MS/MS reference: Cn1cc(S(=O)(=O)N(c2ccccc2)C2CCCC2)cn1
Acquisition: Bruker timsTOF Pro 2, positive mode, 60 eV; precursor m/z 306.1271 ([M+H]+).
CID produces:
**over 30%** 81.046 82.054 93.059 132.081
**5 to 30%** 77.040 92.051 104.050 105.071 115.055 117.058 118.066 130.066
**up to 5%** 91.055 103.055 131.074
Ion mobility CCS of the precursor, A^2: 241.7
